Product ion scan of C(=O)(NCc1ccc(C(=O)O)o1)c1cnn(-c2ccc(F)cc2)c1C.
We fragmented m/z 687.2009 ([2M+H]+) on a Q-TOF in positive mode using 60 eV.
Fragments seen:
(79.0161;4) / (125.0234;89) / (203.0606;100)
Collision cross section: 262.7
